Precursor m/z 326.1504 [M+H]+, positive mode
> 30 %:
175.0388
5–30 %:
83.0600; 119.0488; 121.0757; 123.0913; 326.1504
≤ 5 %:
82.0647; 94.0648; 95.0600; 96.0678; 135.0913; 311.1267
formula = C18H19N3O3
precursor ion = C18H20N3O3+
fragments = 175.0388 C10H7O3+; 135.0913 C8H11N2+; 123.0913 C7H11N2+; 121.0757 C7H9N2+; 119.0488 C8H7O+; 95.0600 C5H7N2+; 94.0648 C6H8N+; 83.0600 C4H7N2+
groups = amide, methoxy, benzene ring, furan, imidazole
smiles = COc1cccc2cc(C(=O)N3CC(Cn4ccnc4C)C3)oc12
instrument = Orbitrap ID-X
collision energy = 45% (normalized)
